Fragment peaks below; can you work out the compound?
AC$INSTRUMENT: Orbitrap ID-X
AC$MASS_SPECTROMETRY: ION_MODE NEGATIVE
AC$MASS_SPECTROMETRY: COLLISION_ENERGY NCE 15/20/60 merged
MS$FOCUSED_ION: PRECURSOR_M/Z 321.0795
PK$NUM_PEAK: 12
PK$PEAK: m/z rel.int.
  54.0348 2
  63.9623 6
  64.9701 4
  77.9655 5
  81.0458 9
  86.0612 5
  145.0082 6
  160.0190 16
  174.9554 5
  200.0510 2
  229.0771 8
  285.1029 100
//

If [M+Cl]- is correct, the neutral compound is 321.0795 - 34.9694 = 286.1101 Da.
How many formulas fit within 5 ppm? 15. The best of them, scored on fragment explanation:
C11H18N4O3S +0.5 ppm, 97%
C11H15F5N2O -1.2 ppm, 88%
C19H14N2O -1.8 ppm, 85%
Annotation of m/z 63.9623 as O2S- requires C11H18N4O3S; C11H15F5N2O cannot supply it.
Formula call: C11H18N4O3S | +0.5 ppm | RDBE 5
Working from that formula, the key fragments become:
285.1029 C11H17N4O3S-, loss of hydrogen chloride (ClH)
229.0771 C8H13N4O2S-, loss of C3H5ClO
160.0190 C4H6N3O2S-, loss of C7H12ClNO
145.0082 C4H5N2O2S-, loss of C7H13ClN2O
86.0612 C4H8NO-, loss of C7H10ClN3O2S
81.0458 C4H5N2-, loss of C7H13ClN2O3S
77.9655 NO2S-, loss of C11H18ClN3O
64.9701 HO2S-, loss of C11H17ClN4O
63.9623 O2S-, loss of C11H18ClN4O
Fragment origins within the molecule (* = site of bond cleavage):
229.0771 *N1CCC(NS(=O)(=O)c2ccnn2C)C1
160.0190 *NS(=O)(=O)c1ccnn1C
145.0082 *S(=O)(=O)c1ccnn1C
81.0458 *c1ccnn1C
Compound: CCC(=O)N1CCC(NS(=O)(=O)c2ccnn2C)C1; Formula: C11H18N4O3S
Spatial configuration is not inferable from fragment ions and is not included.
